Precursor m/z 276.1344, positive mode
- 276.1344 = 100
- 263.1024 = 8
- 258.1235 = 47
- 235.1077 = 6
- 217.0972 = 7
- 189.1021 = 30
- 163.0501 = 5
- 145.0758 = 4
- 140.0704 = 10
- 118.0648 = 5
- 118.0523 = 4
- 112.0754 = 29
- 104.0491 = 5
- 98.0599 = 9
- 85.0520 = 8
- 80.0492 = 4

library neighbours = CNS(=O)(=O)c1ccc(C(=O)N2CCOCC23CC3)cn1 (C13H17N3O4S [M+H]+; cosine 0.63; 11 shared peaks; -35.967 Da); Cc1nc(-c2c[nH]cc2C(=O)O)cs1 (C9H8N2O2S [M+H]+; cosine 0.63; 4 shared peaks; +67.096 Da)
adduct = [M+H]+
candidate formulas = C14H17N3O3 (+0.5 ppm), C6H19ClFN7O2 (-0.6 ppm), C12H19F2N3S (+1.3 ppm); 9 CHNOPSFCl formulas within 5 ppm
formula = C14H17N3O3
precursor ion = C14H18N3O3+
neutral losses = H2O (water) to 258.1235
groups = amide; pyridine; morpholine
smiles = CNC(=O)c1ccc(C(=O)N2CCOCC23CC3)cn1
instrument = Orbitrap ID-X
collision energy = merged NCE 20/30/60
